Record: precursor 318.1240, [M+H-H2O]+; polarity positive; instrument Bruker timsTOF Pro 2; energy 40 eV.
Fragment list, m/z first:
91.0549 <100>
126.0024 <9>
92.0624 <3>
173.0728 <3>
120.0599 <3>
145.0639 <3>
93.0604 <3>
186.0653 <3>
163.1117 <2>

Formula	C19H17N3O3
Smiles	Cc1cc(C(=O)Nc2ccccc2C(=O)NCc2ccccc2)on1
